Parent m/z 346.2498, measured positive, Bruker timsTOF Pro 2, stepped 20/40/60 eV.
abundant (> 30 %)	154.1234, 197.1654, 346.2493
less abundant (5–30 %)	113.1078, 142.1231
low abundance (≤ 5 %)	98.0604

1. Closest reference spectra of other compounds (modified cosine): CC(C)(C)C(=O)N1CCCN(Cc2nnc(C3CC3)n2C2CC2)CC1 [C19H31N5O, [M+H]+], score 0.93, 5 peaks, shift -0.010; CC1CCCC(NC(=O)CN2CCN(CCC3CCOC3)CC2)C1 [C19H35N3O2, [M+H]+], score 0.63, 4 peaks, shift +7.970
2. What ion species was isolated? [M+H]+
3. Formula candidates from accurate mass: C20H31N3O2 (+2.6 ppm), C19H36ClNO2 (-2.7 ppm), C17H32F5N (-8.6 ppm); 14 CHNOPSFCl formulas within 10 ppm
4. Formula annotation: C20H31N3O2
5. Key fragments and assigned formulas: 197.1654 C11H21N2O+; 154.1234 C9H16NO+; 142.1231 C8H16NO+
6. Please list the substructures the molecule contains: amide, tertiary amine, benzene ring
7. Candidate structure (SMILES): Cc1ccccc1NC(=O)CCN1CCCN(C(=O)C(C)(C)C)CC1
